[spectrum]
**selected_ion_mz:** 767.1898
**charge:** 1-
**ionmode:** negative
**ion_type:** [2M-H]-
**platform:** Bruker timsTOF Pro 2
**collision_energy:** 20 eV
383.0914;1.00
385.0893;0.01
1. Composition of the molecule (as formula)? C19H17ClN4O3
2. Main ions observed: 383.0914 C19H16ClN4O3-
